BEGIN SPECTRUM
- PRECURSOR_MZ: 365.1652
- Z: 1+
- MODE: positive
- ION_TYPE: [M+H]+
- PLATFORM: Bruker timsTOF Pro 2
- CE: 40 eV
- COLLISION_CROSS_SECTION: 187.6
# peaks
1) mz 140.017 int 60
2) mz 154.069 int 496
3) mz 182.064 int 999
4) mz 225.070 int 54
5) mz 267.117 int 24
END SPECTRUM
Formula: C17H24N4O3S
Fragments: 182.064 C9H12NOS+, 154.069 C8H12NS+, 140.017 C6H6NOS+
Smiles: CCc1nnc(C2CC(O)CN2C(=O)c2sc(CC(C)C)nc2C)o1
